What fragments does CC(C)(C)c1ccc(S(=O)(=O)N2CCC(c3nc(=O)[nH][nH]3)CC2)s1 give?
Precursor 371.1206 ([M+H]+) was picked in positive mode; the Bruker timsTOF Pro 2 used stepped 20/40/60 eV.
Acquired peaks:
231.056 999
371.122 430 C15H23N4O3S2+
127.058 267 C7H11S+
203.020 243
82.066 148 C5H8N+
167.093 107 C7H11N4O+
105.071 82
91.055 82
307.160 72
138.067 48 C6H8N3O+
77.040 41
111.027 40
CCS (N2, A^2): 190.9
